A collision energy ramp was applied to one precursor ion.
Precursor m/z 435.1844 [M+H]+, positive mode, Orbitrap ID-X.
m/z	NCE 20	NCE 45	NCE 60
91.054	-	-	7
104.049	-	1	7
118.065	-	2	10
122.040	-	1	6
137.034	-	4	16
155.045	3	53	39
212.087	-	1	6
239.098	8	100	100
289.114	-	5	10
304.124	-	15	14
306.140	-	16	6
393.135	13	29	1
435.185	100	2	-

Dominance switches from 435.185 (C24H24FN4O3+) to 239.098 (C15H12FN2+) across the collision energy range.
FRAGMENTS: 306.140 C19H17FN3+; 304.124 C19H15FN3+; 239.098 C15H12FN2+; 155.045 C6H7N2O3+; 137.034 C6H5N2O2+; 118.065 C8H8N+
FORMULA: C24H23FN4O3
SMILES: CC1=C(C(=O)OC(C)C)C(c2cn(-c3ccccc3)nc2-c2ccc(F)cc2)NC(=O)N1
